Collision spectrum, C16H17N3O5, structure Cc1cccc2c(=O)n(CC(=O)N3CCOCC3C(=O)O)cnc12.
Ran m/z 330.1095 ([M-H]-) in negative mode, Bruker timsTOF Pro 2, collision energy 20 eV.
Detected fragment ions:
large [>30%] | 286.119 [C15H16N3O3-], 217.062, 173.072 [C10H9N2O-]
medium [5-30%] | 330.109 [C16H16N3O5-]
small [<5%] | 159.056 [C9H7N2O-]
Collision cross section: 191.8
